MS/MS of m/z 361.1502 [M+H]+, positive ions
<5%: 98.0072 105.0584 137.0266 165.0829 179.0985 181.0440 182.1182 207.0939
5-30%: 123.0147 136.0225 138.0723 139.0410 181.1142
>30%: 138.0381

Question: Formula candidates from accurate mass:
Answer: C18H21FN4OS (+2.5 ppm), C13H27F2N2O3PS (-5.2 ppm), C13H28O9S (-6.9 ppm); 84 CHNOPSFCl formulas within 10 ppm
Question: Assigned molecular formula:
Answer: C18H21FN4OS
Question: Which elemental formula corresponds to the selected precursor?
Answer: C18H22FN4OS+
Question: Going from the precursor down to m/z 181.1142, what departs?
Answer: C8H8N2OS
Question: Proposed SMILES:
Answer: O=C(NC(c1nccs1)C1CC1)N1CCN(c2ccccc2F)CC1
Question: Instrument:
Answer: Bruker timsTOF Pro 2
Question: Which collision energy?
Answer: 40 eV
Question: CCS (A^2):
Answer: 188.2
